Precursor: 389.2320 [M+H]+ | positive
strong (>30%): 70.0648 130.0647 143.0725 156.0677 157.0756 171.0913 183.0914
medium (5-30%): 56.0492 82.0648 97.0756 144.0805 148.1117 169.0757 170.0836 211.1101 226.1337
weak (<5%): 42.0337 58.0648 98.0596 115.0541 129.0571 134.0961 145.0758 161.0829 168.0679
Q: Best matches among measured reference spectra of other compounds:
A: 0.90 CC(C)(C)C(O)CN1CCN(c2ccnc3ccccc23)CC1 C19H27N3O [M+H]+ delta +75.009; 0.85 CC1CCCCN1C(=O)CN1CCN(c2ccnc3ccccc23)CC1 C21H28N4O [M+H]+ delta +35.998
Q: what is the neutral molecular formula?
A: C24H28N4O
Q: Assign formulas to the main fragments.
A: 171.0913 C11H11N2+; 143.0725 C10H9N+; 70.0648 C4H8N+
Q: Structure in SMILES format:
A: Cc1cc(C)c(NC(=O)CN2CCN(c3ccnc4ccccc34)CC2)c(C)c1
Q: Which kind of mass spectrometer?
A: Orbitrap ID-X
Q: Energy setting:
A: NCE 60
